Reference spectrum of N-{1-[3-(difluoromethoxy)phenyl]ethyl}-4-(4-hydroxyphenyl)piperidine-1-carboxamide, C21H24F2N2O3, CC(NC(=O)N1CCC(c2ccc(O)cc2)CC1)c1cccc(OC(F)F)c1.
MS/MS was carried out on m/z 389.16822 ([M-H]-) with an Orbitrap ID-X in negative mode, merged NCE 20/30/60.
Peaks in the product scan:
119.04968 (0.16) = C8H7O-
132.05742 (0.13) = C9H8O-
162.05528 (0.09) = C9H8NO2-
176.10738 (1.00) = C11H14NO-
212.05160 (0.04)
339.17074 (0.12) = C20H23N2O3-
349.15629 (0.04)
369.16203 (0.05) = C21H22FN2O3-
389.16823 (0.50) = C21H23F2N2O3-
